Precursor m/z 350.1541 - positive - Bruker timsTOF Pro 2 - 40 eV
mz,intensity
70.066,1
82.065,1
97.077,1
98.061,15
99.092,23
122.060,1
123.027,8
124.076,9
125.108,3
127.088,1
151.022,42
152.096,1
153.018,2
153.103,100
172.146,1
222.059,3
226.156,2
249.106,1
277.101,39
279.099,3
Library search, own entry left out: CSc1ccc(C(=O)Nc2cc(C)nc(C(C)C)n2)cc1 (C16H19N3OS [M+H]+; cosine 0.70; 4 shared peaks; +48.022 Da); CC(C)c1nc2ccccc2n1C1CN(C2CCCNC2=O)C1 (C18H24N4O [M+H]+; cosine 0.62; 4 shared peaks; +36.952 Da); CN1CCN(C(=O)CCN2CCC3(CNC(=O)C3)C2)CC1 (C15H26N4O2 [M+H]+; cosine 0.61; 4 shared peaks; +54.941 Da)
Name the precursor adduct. [M+H]+
Formula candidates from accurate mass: C17H23N3O3S (+2.3 ppm), C16H25ClFNO4 (+3.5 ppm), C18H16FN7 (+4.9 ppm), C17H26ClF2NS (+7.4 ppm), C15H22F3N3OS (+9.3 ppm); 60 CHNOPSFCl formulas within 10 ppm
So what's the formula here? C17H23N3O3S
Best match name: 2-[4-(2,3-dihydro-1,4-benzoxathiine-2-carbonyl)piperazin-1-yl]-N,N-dimethylacetamide
Report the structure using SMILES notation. CN(C)C(=O)CN1CCN(C(=O)C2CSc3ccccc3O2)CC1
